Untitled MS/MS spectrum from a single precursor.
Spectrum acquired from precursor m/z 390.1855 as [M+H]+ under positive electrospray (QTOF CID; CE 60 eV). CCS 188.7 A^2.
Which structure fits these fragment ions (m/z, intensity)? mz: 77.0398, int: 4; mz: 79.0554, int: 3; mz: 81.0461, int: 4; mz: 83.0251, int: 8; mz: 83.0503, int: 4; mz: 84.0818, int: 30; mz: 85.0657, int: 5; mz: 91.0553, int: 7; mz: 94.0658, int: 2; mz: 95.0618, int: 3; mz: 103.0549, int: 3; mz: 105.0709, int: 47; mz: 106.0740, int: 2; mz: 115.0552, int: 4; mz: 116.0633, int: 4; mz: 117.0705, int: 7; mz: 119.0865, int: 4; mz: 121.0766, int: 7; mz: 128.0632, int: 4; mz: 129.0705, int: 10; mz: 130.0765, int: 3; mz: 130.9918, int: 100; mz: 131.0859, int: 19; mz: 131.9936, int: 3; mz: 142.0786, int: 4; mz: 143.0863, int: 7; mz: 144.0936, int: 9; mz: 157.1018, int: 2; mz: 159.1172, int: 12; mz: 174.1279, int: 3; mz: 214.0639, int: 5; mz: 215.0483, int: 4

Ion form [M+H]+; neutral M computed as 390.1855 - 1.0073 = 389.1782.
Taking C20H27N3O3S from the 88 candidates at 10 ppm (+2.3 ppm error, RDBE 9).
So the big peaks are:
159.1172 C12H15+, loss of C8H13N3O3S
144.0936 C11H12+, loss of C9H16N3O3S
143.0863 C11H11+, loss of C9H17N3O3S
131.0859 C10H11+, loss of C10H17N3O3S
130.9918 C3H3N2O2S+, loss of C17H25NO
129.0705 C10H9+, loss of C10H19N3O3S
121.0766 C7H9N2+, loss of C13H19NO3S
105.0709 C8H9+, loss of C12H19N3O3S
84.0818 C5H10N+, loss of C15H18N2O3S; tetrahydropyridinium (piperidine type)
Give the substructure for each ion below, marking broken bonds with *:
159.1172 *CCCCC(*)c1ccc(C)cc1
144.0936 *CCCC(*)c1ccc(C)cc1
143.0863 *CCCC(*)c1ccc(C)cc1
131.0859 *CCC(*)c1ccc(C)cc1
The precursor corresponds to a C20H27N3O3S species with structure Cc1ccc(C2CCCCN2S(=O)(=O)c2cnn(C3CCOCC3)c2)cc1.
